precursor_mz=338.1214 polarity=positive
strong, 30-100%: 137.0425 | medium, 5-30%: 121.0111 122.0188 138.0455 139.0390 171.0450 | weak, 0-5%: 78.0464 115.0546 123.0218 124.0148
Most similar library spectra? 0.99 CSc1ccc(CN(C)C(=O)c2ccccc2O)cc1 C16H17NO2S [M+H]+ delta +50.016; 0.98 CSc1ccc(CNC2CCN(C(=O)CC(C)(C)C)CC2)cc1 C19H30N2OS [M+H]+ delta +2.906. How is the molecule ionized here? [M+H]+. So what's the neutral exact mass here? 337.1136. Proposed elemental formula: C20H19NO2S. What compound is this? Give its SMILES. c1cc(CN(C)C(=O)c2cc3ccccc3cc2O)ccc1SC. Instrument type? Bruker timsTOF Pro 2. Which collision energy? 20/40/60 eV combined. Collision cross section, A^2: 183.4.
